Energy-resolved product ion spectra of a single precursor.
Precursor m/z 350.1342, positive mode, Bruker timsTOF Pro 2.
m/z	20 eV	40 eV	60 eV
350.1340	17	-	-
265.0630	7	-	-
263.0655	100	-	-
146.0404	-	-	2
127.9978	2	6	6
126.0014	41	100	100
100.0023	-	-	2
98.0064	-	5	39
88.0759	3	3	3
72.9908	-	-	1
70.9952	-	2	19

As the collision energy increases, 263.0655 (C13H12FN2OS+) gives way to 126.0014 (C5H4NOS+) as the dominant ion.
How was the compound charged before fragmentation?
[M+H]+
Fragment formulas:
263.0655 C13H12FN2OS+; 126.0014 C5H4NOS+; 98.0064 C4H4NS+
What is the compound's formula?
C17H20FN3O2S
Which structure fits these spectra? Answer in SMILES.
Cc1ncsc1C(=O)NCC(c1ccc(F)cc1)N1CCOCC1
